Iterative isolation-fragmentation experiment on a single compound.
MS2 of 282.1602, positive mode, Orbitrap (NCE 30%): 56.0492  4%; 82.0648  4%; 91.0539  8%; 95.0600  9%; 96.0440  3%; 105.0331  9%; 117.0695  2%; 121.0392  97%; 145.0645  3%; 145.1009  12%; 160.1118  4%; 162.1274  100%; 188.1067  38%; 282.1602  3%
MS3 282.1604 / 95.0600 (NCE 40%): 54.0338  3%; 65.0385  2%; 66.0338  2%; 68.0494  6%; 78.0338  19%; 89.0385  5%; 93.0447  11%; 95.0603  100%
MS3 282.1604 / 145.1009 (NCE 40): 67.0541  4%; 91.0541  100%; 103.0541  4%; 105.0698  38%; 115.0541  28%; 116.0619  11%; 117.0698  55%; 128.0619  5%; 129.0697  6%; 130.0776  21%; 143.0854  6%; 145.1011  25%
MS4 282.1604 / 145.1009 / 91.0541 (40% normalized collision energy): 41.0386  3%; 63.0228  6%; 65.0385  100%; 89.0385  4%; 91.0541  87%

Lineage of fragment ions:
C17H20N3O+, minus C12H13NO gives C5H7N2+
C17H20N3O+, minus C6H7N3O gives C11H13+, minus C4H6 gives C7H7+
Adduct: [M+H]+
Formula: C17H19N3O
Smiles: O=C(Nc1ccncc1)N1CCCCC1c1ccccc1
